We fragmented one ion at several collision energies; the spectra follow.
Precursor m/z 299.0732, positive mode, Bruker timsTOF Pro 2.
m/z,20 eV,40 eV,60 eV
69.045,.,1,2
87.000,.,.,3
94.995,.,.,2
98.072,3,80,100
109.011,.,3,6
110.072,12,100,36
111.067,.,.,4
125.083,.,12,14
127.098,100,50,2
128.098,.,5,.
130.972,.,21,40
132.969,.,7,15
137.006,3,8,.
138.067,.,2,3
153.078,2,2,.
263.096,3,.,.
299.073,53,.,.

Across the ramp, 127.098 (C5H11N4+) is the base peak at the low end and 98.072 (C4H8N3+) at the high end.
Question: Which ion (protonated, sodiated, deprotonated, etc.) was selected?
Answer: [M+H]+
Question: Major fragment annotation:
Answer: 130.972 C5H4ClS+; 127.098 C5H11N4+; 125.083 C5H9N4+; 110.072 C5H8N3+; 98.072 C4H8N3+
Question: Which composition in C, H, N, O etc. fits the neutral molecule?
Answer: C12H15ClN4OS
Question: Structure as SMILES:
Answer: Cc1nnc(CNC(=O)CCc2ccc(Cl)s2)n1C
